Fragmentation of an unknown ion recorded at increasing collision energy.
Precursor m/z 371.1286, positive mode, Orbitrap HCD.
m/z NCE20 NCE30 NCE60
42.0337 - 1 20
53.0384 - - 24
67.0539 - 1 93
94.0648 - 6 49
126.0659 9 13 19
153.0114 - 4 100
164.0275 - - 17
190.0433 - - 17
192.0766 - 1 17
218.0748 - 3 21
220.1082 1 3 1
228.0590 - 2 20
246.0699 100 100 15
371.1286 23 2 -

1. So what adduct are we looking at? [M+H]+
2. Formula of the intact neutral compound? C17H18N6O2S
3. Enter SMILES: c1(NC(=O)C2CCCN(c3ncnc4sccc34)C2)cc(OC)ncn1
4. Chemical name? N-(6-methoxypyrimidin-4-yl)-1-{thieno[2,3-d]pyrimidin-4-yl}piperidine-3-carboxamide
